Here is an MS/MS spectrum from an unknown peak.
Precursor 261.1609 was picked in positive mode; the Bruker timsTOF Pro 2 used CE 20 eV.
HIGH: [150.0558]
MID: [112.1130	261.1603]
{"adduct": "[M+H]+", "neutral_mass": "260.1525", "precursor_ion": "C15H21N2O2+", "formula": "C15H20N2O2", "name": "4,6-dimethyl-3-{octahydrocyclopenta[c]pyrrole-2-carbonyl}-1,2-dihydropyridin-2-one", "smiles": "Cc1cc(C)c(C(=O)N2CC3CCCC3C2)c(=O)[nH]1"}
